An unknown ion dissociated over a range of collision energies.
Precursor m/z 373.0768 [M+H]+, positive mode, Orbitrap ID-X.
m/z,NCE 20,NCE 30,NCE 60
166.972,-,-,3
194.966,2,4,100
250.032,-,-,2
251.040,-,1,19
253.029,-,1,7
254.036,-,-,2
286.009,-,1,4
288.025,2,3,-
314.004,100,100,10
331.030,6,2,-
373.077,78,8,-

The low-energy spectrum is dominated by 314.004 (C16H9ClNO2S+), the high-energy spectrum by 194.966 (C9H4ClOS+).
Assign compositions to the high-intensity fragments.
314.004 C16H9ClNO2S+; 194.966 C9H4ClOS+
Formula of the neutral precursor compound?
C19H17ClN2O2S
Q: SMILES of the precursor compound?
O=C(NC(C)C)c1cccc(NC(=O)c2sc3ccccc3c2Cl)c1
